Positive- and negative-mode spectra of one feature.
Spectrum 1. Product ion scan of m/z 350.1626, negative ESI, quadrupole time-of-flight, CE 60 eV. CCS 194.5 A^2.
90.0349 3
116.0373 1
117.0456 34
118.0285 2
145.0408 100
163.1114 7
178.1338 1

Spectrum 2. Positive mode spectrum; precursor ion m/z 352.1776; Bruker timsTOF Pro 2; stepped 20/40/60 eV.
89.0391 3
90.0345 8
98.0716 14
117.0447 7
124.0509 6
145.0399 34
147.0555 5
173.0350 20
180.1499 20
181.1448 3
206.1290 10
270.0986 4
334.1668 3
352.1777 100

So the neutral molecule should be 351.1699 from 350.1626 as [M-H]-, 351.1703 from 352.1776 as [M+H]+.
Top-ranked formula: C19H21N5O2. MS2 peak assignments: from the [M+H]+ precursor, 206.1290 C11H16N3O+, 180.1499 C10H18N3+, 173.0350 C9H5N2O2+, 145.0399 C8H5N2O+, 98.0716 C4H8N3+. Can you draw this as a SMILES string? Cn1nc(C2CCCCC2)cc1NC(=O)c1n[nH]c2ccccc2c1=O.
